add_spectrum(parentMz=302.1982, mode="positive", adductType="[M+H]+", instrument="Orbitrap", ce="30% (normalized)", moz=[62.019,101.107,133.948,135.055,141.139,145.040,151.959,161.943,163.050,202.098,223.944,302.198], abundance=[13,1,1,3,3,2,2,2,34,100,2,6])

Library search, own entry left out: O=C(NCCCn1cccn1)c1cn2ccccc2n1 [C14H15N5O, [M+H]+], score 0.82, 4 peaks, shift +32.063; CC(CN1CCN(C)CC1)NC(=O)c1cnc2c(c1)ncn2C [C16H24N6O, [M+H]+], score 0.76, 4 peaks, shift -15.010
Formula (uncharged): C16H23N5O
Which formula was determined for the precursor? C16H24N5O+
Major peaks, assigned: 202.098 C11H12N3O+; 141.139 C8H17N2+
Best-matching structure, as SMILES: c1c[nH]c2nc(C(=O)NCC(C)N3CCN(C)CC3)ccc12
